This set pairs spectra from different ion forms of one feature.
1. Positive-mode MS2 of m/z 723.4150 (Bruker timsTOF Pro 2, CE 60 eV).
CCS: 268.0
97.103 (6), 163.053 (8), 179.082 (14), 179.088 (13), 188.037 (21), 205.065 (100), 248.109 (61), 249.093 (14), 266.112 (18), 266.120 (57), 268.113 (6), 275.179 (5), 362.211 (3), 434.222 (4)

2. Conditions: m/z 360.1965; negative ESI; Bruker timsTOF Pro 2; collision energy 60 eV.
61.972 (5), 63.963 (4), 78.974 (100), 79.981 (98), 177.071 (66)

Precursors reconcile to 361.2039 from 723.4150 as [2M+H]+; 361.2038 from 360.1965 as [M-H]-.
- Formula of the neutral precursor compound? C16H31N3O4S
- Which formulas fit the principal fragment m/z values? from the [2M+H]+ precursor, 362.211 C16H32N3O4S+; 188.037 C7H10NO3S+; 163.053 C5H11N2O2S+; 97.103 C7H13+
- Give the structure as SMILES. NS(=O)(=O)CC1CCN(C(=O)NCCOC2CCCCCC2)CC1
